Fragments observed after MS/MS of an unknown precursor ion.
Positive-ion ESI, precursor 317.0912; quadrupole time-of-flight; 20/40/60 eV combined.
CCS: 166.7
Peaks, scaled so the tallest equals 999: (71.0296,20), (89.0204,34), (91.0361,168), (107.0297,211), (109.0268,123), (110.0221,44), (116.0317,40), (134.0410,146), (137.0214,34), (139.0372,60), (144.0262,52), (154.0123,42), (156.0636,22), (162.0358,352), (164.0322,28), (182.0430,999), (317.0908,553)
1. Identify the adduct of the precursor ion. [M+H]+
2. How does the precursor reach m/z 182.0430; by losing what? C8H6FN
3. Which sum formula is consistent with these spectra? C14H12F4N2O2
4. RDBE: 8
5. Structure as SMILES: O=C(c1cc2c(F)cccc2[nH]1)N1CCC(O)(C(F)(F)F)C1
